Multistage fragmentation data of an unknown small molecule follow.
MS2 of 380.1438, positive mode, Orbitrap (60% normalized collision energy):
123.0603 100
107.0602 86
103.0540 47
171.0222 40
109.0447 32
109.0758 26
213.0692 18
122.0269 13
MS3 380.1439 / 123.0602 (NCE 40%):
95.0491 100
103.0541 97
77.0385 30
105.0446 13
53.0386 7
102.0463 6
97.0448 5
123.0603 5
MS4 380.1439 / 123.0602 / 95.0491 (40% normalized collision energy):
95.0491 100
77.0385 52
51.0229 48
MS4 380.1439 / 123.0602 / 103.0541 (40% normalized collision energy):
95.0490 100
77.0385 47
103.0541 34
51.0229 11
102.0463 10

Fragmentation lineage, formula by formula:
C18H23FN3O3S+, minus C10H15N3O3S gives C8H8F+, minus FH gives C8H7+
Adduct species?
[M+H]+
Elemental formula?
C18H22FN3O3S
Connectivity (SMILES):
Cn1cc(C2CS(=O)(=O)CCCN2C(=O)CCc2ccccc2F)cn1
